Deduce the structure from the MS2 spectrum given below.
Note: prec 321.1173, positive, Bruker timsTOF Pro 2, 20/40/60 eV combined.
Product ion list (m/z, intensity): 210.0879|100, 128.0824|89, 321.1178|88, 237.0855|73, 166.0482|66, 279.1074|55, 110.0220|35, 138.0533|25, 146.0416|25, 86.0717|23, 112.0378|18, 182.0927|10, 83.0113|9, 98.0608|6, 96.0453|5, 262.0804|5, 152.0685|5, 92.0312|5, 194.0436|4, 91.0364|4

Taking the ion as [M+H]+, the neutral mass is 321.1173 - 1.0073 = 320.1100 Da.
59 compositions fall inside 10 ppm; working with C12H15F3N4O3 (+1.2 ppm; RDBE 6).
Here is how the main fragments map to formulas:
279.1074 C10H14F3N4O2+, loss of C2H2O
237.0855 C9H12F3N2O2+, loss of C3H4N2O
210.0879 C9H12N3O3+, loss of C3H4F3N
166.0482 C6H7F3NO+, loss of C6H9N3O2
128.0824 C5H10N3O+, loss of C7H6F3NO2
The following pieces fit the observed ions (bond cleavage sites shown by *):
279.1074 *C(CN(*)CC(F)(F)F)C(=O)N(C)Cc1noc(C)n1
237.0855 *CN(C)C(=O)C1CC(=O)N(CC(F)(F)F)C1
210.0879 *C(=O)CC(*)C(=O)N(C)Cc1noc(C)n1
166.0482 *C1CC(=O)N(CC(F)(F)F)C1
Formula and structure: C12H15F3N4O3; C(F)(F)(F)CN1CC(C(=O)N(C)Cc2noc(C)n2)CC1=O
